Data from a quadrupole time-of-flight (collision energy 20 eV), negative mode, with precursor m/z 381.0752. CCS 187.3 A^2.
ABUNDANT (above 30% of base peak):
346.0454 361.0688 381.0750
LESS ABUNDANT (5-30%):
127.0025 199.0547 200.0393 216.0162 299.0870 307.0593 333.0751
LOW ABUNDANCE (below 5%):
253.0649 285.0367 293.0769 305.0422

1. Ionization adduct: [M-H]-
2. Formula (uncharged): C17H19FN2O3S2
3. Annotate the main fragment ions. 361.0688 C17H17N2O3S2-; 346.0454 C16H14N2O3S2-; 253.0649 C11H13N2O3S-; 216.0162 C8H10NO2S2-; 199.0547 C8H11N2O2S-; 127.0025 C6H4FS-
4. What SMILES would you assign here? CC(Sc1ccccc1F)C(=O)Nc1cccc(S(=O)(=O)N(C)C)c1
